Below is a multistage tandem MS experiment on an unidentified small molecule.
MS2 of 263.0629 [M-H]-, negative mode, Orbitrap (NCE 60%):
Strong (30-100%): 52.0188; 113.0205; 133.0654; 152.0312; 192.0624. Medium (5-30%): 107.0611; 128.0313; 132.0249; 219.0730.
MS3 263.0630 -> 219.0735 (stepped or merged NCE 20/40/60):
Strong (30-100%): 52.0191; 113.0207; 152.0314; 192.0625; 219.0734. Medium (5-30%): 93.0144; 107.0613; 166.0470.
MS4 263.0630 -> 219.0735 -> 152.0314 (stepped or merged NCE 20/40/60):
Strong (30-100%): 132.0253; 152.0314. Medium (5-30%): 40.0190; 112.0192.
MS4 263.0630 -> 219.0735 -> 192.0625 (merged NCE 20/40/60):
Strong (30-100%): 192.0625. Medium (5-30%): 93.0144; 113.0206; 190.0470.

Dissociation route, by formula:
C13H9F2N2O2- -(CO2)-> C12H9F2N2- -(CHN)-> C11H8F2N-
Q: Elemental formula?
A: C13H10F2N2O2
Q: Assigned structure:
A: O=C(O)c1nn(-c2ccc(F)c(F)c2)c2c1CCC2
Q: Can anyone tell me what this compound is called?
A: 1-(3,4-difluorophenyl)-1H,4H,5H,6H-cyclopenta[c]pyrazole-3-carboxylic acid
